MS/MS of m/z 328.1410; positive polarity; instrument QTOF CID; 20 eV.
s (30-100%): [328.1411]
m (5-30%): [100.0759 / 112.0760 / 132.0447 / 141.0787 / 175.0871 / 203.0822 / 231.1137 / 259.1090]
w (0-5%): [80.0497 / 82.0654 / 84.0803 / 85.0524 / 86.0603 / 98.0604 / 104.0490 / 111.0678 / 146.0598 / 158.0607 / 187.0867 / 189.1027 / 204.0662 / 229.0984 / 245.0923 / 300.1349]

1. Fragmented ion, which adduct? [M+H]+
2. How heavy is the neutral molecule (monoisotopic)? 327.1331
3. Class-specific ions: 100.0759 = methylene-morpholinium
4. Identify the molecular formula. C16H17N5O3
5. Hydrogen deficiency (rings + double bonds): 11
6. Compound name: 4-(2-oxo-2-{2-[(1H-1,2,3-triazol-1-yl)methyl]morpholin-4-yl}ethoxy)benzonitrile
7. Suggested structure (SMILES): N#Cc1ccc(OCC(=O)N2CCOC(Cn3ccnn3)C2)cc1
